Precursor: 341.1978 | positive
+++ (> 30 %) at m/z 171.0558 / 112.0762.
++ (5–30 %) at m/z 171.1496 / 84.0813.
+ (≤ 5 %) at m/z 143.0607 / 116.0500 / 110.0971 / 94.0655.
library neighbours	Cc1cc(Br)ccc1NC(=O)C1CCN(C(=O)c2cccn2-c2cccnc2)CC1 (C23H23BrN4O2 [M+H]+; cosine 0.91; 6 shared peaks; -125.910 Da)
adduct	[M+H]+
neutral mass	340.1899
formula	C19H24N4O2
fragments	171.1496 C9H19N2O+; 171.0558 C10H7N2O+; 112.0762 C6H10NO+; 84.0813 C5H10N+
smiles	CCCNC(=O)C1CCN(C(=O)c2ccccc2-c2ncc[nH]2)CC1
instrument	Bruker timsTOF Pro 2
collision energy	40 eV
ccs	179.7
